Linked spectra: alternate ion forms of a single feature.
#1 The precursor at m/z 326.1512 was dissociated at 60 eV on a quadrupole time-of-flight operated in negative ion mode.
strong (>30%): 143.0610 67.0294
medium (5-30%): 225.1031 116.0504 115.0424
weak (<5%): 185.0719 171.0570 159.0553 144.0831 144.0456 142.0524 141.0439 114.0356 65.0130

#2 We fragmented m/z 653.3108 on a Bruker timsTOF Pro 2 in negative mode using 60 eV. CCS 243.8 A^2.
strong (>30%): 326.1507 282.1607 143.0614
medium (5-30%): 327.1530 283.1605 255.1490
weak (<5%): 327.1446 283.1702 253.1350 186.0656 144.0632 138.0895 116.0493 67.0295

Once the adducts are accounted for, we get 327.1585 from 326.1512 as [M-H]-; 327.1590 from 653.3108 as [2M-H]-.
Formula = C18H21N3O3
Fragments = from the [2M-H]- precursor, 326.1507 C18H20N3O3-; 282.1607 C17H20N3O-; 143.0614 C9H7N2-; 116.0493 C8H6N-; 67.0295 C3H3N2-
Smiles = c1(-n2cccn2)cccc(C(=O)N2CCCCC2CCC(=O)O)c1
